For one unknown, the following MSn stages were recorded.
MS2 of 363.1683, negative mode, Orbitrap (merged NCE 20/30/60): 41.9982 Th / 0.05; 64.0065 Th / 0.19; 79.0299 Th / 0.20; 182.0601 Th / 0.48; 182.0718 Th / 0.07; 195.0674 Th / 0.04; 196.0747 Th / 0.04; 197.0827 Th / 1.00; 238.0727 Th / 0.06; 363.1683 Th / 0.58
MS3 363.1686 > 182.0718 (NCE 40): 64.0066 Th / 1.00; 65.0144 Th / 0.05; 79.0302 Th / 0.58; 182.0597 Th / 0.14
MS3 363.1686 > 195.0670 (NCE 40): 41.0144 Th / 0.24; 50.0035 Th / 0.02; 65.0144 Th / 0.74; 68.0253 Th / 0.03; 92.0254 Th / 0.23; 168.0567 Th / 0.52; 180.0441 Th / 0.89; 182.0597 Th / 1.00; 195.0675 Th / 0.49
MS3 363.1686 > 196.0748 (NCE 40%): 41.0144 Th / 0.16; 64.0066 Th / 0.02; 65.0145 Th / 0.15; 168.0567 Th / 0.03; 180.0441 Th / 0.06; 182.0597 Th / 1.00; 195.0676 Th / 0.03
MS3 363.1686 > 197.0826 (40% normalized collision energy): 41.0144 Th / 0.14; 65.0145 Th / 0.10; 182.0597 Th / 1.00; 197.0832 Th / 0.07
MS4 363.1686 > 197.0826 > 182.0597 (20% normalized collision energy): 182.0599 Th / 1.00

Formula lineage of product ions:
C18H19N8O- -(C7H11N5O)-> C11H8N3-
C18H19N8O- -(C7H12N4O)-> C11H7N4-
C18H19N8O- -(C7H11N4O)-> C11H8N4-
C18H19N8O- -(C7H10N4O)-> C11H9N4- -(CH3)-> C10H6N4-
Question: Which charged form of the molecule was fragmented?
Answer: [M-H]-
Question: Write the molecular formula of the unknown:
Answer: C18H20N8O
Question: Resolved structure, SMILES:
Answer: Cc1c(C(=O)Nc2[nH]nc3c2c(-c2ccccc2)nn3C)nnn1C(C)C
